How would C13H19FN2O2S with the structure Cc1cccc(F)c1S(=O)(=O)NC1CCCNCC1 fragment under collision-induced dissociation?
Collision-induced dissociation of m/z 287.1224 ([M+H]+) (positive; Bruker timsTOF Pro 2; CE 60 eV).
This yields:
{"peaks": [[69.071, 8], [70.067, 7], [79.056, 7], [81.070, 8], [82.066, 3], [83.030, 2], [96.082, 2], [98.097, 100], [109.045, 10]]}
Collision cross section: 164.9
